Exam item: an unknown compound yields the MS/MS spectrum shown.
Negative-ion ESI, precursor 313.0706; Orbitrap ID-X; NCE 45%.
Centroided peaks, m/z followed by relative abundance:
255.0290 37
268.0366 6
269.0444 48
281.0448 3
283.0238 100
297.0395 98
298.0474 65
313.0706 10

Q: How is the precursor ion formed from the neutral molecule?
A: [M-H]-
Q: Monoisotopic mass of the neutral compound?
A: 314.0790
Q: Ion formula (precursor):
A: C17H13O6-
Q: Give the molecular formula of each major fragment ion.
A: 298.0474 C16H10O6-, 297.0395 C16H9O6-, 283.0238 C15H7O6-, 269.0444 C15H9O5-, 255.0290 C14H7O5-
Q: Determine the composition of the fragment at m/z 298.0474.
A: C16H10O6-
Q: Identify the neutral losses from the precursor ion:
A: CH3 (a methyl radical) to 298.0474
Q: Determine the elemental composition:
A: C17H14O6
Q: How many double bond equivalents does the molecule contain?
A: 11
Q: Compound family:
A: Flavonoids
Q: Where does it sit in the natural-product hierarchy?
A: Shikimates and Phenylpropanoids; Flavonoids
Q: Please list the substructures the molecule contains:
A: phenol; methoxy; benzene ring
Q: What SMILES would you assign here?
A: Oc1cc(OC)cc2oc(-c3ccc(O)c(OC)c3)cc(=O)c12
Q: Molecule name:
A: Velutin
